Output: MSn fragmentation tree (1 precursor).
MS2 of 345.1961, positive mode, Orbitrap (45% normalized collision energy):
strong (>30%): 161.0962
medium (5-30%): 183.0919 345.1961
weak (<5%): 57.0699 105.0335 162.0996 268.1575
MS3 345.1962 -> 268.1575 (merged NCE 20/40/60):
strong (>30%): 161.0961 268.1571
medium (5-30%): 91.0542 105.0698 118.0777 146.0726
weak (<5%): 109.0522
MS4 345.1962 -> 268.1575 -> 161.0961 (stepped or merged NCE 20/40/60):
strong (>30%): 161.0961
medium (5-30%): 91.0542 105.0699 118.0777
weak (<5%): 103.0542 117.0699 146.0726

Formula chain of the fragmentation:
C23H25N2O+ -(C6H5)-> C17H20N2O+ -(C6H7N2)-> C11H13O+
{"adduct": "[M+H]+", "formula": "C23H24N2O", "smiles": "CC(C)(C)c1ccc(C(=O)Nc2ccc(Nc3ccccc3)cc2)cc1"}
